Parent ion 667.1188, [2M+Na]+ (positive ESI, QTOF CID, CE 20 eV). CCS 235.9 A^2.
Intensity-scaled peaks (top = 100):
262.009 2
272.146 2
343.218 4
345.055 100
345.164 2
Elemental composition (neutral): C14H15ClN4OS. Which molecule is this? 1-(2-chlorophenyl)-3-[(4-methyl-4H-1,2,4-triazol-3-yl)sulfanyl]piperidin-2-one. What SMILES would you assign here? Cn1cnnc1SC1CCCN(c2ccccc2Cl)C1=O.
